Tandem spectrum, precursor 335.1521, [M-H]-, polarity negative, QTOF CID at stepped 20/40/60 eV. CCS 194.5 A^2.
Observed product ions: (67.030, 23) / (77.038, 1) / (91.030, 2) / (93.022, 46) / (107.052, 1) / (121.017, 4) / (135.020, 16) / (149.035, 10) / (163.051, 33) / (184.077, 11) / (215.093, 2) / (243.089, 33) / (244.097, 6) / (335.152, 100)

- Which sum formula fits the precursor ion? C19H19N4O2-
- Fragment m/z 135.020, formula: C6H3N2O2-
- Elemental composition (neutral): C19H20N4O2
- How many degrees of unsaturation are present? 12
- Compound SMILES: O=C(NCCCn1ccnc1)c1ccc(OCc2ccccc2)nc1
